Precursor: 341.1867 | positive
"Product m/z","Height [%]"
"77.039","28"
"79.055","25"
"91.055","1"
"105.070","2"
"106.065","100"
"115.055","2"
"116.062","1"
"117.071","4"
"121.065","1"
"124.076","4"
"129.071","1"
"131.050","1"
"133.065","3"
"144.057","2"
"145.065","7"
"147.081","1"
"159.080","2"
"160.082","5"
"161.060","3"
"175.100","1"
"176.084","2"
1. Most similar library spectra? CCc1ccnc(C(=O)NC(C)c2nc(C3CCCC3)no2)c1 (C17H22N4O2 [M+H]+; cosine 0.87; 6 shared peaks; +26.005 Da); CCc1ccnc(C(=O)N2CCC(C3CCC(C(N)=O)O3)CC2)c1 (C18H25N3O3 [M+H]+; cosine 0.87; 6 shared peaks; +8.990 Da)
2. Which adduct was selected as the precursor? [M+H]+
3. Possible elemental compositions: C20H24N2O3 (+2.1 ppm), C10H22F6N6 (-4.7 ppm), C25H24O (-9.7 ppm); 41 CHNOPSFCl formulas within 10 ppm
4. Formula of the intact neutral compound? C20H24N2O3
5. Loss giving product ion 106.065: C13H17NO3
6. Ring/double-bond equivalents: 10
7. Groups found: amide; methoxy; benzene ring; pyridine
8. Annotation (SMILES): C1CN(C(=O)c2cc(CC)ccn2)CCc2cc(OC)c(OC)cc21
9. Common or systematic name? 3-(4-ethylpyridine-2-carbonyl)-7,8-dimethoxy-2,3,4,5-tetrahydro-1H-3-benzazepine
10. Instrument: Bruker timsTOF Pro 2
11. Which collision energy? 60 eV
12. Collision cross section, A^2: 177.3
